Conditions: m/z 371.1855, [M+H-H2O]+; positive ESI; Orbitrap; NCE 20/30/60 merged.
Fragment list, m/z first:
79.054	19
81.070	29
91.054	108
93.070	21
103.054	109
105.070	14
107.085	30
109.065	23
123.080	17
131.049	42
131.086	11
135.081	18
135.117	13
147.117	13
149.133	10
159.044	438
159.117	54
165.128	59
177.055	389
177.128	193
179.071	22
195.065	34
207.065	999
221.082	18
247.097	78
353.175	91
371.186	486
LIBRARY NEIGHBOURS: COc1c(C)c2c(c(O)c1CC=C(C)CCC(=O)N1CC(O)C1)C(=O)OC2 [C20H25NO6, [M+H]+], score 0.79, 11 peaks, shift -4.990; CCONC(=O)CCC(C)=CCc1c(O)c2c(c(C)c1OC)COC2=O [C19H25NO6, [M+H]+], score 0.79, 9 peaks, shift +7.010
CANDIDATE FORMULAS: C22H28O6 (+0.5 ppm), C13H22F2N10O2 (-1.9 ppm), C15H34ClFN4S2 (-2.5 ppm), C15H26ClFN8O (-3.7 ppm), C16H29F4N2O2P (-3.8 ppm); 44 CHNOPSFCl formulas within 5 ppm
FORMULA: C22H28O6
CLASS: Terpene lactones
GROUPS: carboxylic acid, lactone, phenol, methoxy, benzene ring
SMILES: COc1c(C)c2c(c(O)c1CC=C(C)CCC=C(C)CCC(=O)O)C(=O)OC2
NAME: Mycophenolic acid IV
